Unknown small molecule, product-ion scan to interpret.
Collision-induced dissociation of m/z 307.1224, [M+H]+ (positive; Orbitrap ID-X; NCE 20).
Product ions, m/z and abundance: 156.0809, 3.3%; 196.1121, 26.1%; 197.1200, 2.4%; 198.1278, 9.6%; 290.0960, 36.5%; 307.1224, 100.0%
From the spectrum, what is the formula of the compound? C14H18N4O2S. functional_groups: sulfonamide; benzene ring. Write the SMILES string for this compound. NS(=O)(=O)CCc1cn(-c2cccc3c2CCCC3)nn1.
